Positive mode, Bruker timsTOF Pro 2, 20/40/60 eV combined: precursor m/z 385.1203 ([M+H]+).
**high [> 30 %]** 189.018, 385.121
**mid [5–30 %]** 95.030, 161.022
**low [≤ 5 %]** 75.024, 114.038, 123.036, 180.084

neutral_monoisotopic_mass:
384.1119
Major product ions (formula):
161.022 C7H4F3O+
Empirical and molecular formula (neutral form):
C18H19F3N2O2S
Groups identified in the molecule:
amide; benzene ring; piperidine; thiazole; trifluoromethyl
SMILES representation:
Cc1nc(C2CCN(C(=O)c3cccc(OC(F)(F)F)c3)CC2)sc1C
Identify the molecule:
4-(4,5-dimethyl-1,3-thiazol-2-yl)-1-[3-(trifluoromethoxy)benzoyl]piperidine
